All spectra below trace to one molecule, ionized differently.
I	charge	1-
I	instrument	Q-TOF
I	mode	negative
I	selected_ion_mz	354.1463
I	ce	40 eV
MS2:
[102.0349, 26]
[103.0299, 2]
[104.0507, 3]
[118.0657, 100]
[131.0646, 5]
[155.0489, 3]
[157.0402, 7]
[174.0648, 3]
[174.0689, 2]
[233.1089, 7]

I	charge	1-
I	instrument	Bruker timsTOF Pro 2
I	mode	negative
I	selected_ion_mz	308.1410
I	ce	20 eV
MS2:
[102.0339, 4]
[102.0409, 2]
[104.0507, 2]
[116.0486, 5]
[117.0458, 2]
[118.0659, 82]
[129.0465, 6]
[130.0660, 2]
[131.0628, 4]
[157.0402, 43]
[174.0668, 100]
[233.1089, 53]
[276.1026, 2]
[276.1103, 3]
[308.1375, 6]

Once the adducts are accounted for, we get 309.1481 from 354.1463 as [M+HCOO]-, 309.1483 from 308.1410 as [M-H]-.
{"formula": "C18H19N3O2", "fragments": "from the [M+HCOO]- precursor, 233.1089 C16H13N2-, 157.0402 C9H5N2O-, 118.0657 C8H8N-, 104.0507 C7H6N-, 102.0349 C7H4N-", "name": "3-[(4-cyanophenyl)methyl]-1-(2-methoxy-2-phenylethyl)urea", "smiles": "COC(CNC(=O)NCc1ccc(C#N)cc1)c1ccccc1"}
